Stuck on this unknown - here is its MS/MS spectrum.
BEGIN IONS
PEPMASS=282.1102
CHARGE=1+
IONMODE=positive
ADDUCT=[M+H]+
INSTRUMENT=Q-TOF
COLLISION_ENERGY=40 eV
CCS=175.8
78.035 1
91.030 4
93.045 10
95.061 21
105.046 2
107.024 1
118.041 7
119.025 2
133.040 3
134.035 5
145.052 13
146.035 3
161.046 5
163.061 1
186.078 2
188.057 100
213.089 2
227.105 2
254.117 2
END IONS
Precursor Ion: C13H12N7O+
Fragments: 188.057 C8H6N5O+; 145.052 C7H5N4+; 134.035 C6H4N3O+; 118.041 C6H4N3+; 95.061 C5H7N2+; 93.045 C5H5N2+; 91.030 C5H3N2+
Formula: C13H11N7O
Groups: amide, pyridine, pyrimidine
Smiles: Cc1nccc(C(=O)Nc2ccc(-n3cncn3)cn2)n1
